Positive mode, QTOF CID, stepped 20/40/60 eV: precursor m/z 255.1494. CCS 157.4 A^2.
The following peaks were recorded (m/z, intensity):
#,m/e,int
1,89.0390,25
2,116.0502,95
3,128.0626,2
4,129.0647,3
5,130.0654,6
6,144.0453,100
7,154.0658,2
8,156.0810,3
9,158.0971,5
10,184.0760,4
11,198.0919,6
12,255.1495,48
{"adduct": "[M+H]+", "formula": "C16H18N2O", "smiles": "O=C(c1cccc2cc[nH]c12)N(CC1CC1)C1CC1"}
